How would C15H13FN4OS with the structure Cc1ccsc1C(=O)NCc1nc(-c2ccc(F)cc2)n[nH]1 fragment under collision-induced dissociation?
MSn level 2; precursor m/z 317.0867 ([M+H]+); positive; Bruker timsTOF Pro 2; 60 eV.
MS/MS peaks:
97.011 ... 28, 122.041 ... 5, 125.006 ... 100, 127.002 ... 5
Ion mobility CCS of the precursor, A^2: 173.6
